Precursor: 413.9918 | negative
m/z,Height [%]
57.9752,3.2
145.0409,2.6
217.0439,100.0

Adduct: [M-H]-
Formula: C18H14BrN3O2S
Fragments: 217.0439 C11H9N2OS-
Smiles: O=C(Cc1csc(NC(=O)c2ccccc2)n1)Nc1cccc(Br)c1
Instrument: Orbitrap ID-X
Collision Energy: NCE 30%
